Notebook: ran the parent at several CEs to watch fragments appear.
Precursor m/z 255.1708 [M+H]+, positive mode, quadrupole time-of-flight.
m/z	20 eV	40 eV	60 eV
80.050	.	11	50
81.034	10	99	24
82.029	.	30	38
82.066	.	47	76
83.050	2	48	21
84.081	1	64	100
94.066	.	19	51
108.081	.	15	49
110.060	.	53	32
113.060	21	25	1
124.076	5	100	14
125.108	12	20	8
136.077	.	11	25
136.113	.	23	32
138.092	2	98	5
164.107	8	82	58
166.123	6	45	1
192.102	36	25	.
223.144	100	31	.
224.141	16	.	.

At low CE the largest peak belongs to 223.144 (C12H19N2O2+); by high CE, 84.081 (C5H10N+) is largest.
Formula	C13H22N2O3
Smiles	N(C)C(=O)C1CCCN(C(=O)C2(COC)CC2)C1
